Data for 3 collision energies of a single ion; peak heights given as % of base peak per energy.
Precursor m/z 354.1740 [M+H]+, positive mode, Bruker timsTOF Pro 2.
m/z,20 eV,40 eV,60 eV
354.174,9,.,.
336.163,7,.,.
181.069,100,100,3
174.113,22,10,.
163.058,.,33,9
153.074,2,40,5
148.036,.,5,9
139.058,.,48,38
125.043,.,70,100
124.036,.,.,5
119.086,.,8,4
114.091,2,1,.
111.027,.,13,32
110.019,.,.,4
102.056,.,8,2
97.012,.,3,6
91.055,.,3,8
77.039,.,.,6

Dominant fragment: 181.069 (C10H13OS+) at low energy, 125.043 (C7H9S+) at high energy.
Q: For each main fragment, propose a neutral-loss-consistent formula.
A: 181.069 C10H13OS+, 174.113 C8H16NO3+, 163.058 C10H11S+, 153.074 C9H13S+, 139.058 C8H11S+, 125.043 C7H9S+, 111.027 C6H7S+
Q: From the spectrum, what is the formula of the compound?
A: C18H27NO4S
Q: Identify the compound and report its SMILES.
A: C(CCC(=O)N(CCC(=O)O)C1CCOCC1)c1cc(C)sc1C
